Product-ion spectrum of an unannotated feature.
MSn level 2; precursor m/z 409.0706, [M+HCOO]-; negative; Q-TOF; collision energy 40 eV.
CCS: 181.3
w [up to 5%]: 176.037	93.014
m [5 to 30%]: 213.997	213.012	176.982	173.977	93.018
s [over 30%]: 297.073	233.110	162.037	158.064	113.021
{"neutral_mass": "364.0727", "fragments": "158.064 C7H12NOS-", "formula": "C14H18F2N2O3S2", "rdbe": "6", "smiles": "Fc1cc(F)ccc1S(=O)(=O)N1CSCC1C(=O)NC(C)CC", "name": "N-(butan-2-yl)-3-(2,4-difluorobenzenesulfonyl)-1,3-thiazolidine-4-carboxamide"}
